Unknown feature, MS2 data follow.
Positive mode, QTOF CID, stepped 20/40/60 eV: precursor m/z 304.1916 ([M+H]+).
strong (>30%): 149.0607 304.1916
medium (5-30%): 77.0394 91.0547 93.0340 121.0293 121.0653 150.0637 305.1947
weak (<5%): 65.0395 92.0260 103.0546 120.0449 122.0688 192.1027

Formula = C18H25NO3
Smiles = c1(OCC)cccc(C(=O)N2CCOCC2CC2CCC2)c1
